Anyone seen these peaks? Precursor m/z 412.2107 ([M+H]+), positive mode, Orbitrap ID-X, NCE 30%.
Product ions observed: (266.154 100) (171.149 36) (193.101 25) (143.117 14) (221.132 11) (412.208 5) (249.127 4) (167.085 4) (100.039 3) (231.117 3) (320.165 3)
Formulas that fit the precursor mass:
C17H32ClF2N5S (-0.2 ppm), C18H34ClNO7 (+2.5 ppm), C24H29NO5 (-2.8 ppm), C17H29N7O3S (-4.5 ppm); 40 CHNOPSFCl formulas within 5 ppm
Molecular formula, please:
C24H29NO5
Chemical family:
Biphenyls and derivatives
Which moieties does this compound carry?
carboxylic acid, ester, amide, benzene ring
Identify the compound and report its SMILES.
CCOC(=O)C(C)CC(Cc1ccc(-c2ccccc2)cc1)NC(=O)CCC(=O)O
Molecule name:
Sacubitril
